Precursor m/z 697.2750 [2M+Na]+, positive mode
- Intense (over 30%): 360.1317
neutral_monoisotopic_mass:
337.1426
Composition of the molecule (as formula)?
C19H19N3O3
Which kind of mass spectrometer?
Bruker timsTOF Pro 2
Energy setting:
20 eV
CCS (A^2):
250.6
